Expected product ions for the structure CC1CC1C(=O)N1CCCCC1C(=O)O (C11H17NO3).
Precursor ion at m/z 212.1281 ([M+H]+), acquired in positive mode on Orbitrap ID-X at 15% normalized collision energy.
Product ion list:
major (above 30% of base peak): 130.0862 [C6H12NO2+],83.0490 [C5H7O+]
moderate (5-30%): 84.0806 [C5H10N+],212.1284 [C11H18NO3+],166.1227 [C10H16NO+]
minor (below 5%): 194.1177 [C11H16NO2+],55.0541 [C4H7+]
